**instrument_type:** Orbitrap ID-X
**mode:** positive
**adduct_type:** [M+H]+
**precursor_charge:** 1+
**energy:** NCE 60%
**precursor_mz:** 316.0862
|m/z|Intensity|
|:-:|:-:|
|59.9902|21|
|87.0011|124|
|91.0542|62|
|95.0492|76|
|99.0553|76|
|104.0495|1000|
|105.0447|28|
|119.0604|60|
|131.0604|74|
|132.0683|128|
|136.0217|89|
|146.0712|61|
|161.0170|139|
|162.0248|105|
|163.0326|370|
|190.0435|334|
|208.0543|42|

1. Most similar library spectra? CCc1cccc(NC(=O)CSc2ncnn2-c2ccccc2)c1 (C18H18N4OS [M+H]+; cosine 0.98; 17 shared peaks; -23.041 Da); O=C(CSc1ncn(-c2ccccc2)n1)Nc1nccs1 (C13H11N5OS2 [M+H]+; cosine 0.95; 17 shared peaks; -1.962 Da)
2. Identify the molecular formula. C14H13N5O2S
3. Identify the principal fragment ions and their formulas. 190.0435 C9H8N3S+; 161.0170 C8H5N2S+; 146.0712 C8H8N3+; 99.0553 C4H7N2O+
4. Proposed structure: O=C(CSc1ncnn1-c1ccccc1)Nc1cc(C)on1
